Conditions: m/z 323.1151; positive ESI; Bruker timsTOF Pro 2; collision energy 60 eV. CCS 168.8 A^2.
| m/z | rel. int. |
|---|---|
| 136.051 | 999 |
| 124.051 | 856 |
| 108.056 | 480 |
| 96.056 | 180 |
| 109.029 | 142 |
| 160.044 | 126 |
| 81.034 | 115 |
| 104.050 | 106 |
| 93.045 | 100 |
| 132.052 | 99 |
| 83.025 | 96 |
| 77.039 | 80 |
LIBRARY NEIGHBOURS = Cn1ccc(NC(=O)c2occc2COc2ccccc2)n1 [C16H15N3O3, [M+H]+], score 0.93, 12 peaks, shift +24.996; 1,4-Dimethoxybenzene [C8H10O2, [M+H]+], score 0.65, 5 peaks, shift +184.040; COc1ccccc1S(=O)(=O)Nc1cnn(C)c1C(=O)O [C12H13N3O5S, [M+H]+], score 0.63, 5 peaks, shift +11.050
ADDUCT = [M+H]+
NEUTRAL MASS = 322.1066
CANDIDATE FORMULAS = C12H23ClF3O2P (+0.6 ppm), C14H23FO3S2 (+1.7 ppm), C17H14N4O3 (+3.8 ppm), C10H11FN10O2 (+8.6 ppm), C10H21ClF2N2O5 (-8.9 ppm); 60 CHNOPSFCl formulas within 10 ppm
FORMULA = C17H14N4O3
FRAGMENTS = 124.051 C5H6N3O+; 109.029 C6H5O2+; 108.056 C5H6N3+; 96.056 C4H6N3+; 81.034 C5H5O+
GROUPS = amide, nitrile, benzene ring, furan, pyrazole
SMILES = Cn1ccc(NC(=O)c2occc2COc2cccc(C#N)c2)n1
NAME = 3-[(3-cyanophenoxy)methyl]-N-(1-methyl-1H-pyrazol-3-yl)furan-2-carboxamide
